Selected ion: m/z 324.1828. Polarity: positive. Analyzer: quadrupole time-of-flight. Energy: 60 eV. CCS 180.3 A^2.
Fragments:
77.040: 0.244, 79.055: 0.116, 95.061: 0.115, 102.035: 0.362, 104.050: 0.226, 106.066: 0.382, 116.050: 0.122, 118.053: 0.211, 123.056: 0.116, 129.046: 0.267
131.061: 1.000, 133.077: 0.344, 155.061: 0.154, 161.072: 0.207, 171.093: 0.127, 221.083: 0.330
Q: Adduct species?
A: [M+H]+
Q: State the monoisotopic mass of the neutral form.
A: 323.1746
Q: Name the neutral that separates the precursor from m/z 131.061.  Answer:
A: C10H15N3O
Q: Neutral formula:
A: C18H21N5O
Q: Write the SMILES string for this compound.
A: C1CC(c2n[nH]cc2C(=O)N(C)C)CN(c2ccc(C#N)cc2)C1
